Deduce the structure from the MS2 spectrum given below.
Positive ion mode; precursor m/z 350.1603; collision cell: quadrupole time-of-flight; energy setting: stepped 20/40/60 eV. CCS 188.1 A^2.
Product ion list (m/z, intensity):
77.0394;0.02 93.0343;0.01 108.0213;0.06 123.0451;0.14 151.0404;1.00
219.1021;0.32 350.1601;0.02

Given [M+H]+, one obtains M = 350.1603 - 1.0073 = 349.1530 Da.
54 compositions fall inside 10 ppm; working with C18H23NO6 (+1.4 ppm; RDBE 8).
Can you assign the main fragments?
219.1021 C13H15O3+, loss of C5H9NO3
151.0404 C8H7O3+, loss of C10H17NO3
123.0451 C7H7O2+, loss of C11H17NO4
Annotated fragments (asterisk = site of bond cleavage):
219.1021 *C(=O)c1ccc(OC2CCCC2)c(OC)c1
151.0404 *Oc1ccc(C(*)=O)cc1OC
123.0451 *Oc1ccc(*)cc1OC
The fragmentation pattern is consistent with COc1cc(C(=O)N2CCOCC2C(=O)O)ccc1OC1CCCC1, formula C18H23NO6.
